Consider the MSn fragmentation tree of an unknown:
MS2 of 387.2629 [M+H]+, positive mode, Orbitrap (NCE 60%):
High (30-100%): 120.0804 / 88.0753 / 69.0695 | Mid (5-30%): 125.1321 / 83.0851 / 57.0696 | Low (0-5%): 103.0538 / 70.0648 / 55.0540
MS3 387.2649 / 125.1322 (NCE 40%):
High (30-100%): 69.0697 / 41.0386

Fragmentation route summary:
C23H35N2O3+, minus C14H18N2O3 gives C9H17+
Which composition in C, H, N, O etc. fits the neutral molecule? C23H34N2O3. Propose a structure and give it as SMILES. CC(C)C1CCC(C(=O)NC(Cc2ccccc2)C(=O)N2CCOCC2)CC1.
